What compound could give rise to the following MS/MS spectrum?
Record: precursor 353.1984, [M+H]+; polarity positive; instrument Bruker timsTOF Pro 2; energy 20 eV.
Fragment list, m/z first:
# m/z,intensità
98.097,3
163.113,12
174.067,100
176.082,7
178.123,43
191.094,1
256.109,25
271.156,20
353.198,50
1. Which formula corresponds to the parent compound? C20H24N4O2
2. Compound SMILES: Cc1ccc(C2CC(C)CCN2C(=O)c2cnc3c(c2)c(C)nn3C)o1
